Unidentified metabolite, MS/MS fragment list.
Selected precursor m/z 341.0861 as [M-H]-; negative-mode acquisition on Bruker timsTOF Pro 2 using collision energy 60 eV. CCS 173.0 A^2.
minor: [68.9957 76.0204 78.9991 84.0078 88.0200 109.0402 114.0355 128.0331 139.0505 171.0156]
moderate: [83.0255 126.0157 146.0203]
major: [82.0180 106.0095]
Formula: C14H13F3N4O3
Connectivity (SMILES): O=C(NC1COCC1Oc1cn[nH]c1)c1ccc(C(F)(F)F)cn1
